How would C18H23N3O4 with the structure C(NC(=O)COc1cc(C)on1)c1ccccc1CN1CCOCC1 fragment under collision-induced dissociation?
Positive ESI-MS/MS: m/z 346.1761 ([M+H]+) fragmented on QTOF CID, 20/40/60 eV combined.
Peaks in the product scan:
m/z;Abundance;assignment
346.1771;1.000;C18H24N3O4+
259.1083;0.130;C14H15N2O3+
190.1236;0.044;C12H16NO+
160.0764;0.085;C10H10NO+
140.0350;0.097;C6H6NO3+
132.0814;0.172;C9H10N+
120.0812;0.021;C8H10N+
118.0658;0.451;C8H8N+
117.0582;0.051;C8H7N+
112.0400;0.099;C5H6NO2+
105.0705;0.165;C8H9+
93.0703;0.022;C7H9+
91.0547;0.040;C7H7+
CCS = 171.4
